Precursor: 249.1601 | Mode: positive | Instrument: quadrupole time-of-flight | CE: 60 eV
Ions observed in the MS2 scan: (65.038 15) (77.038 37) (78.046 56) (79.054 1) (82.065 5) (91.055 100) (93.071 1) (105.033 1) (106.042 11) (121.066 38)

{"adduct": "[M+H]+", "formula": "C14H20N2O2", "smiles": "COc1cccc(CN2CCC(C(N)=O)CC2)c1"}
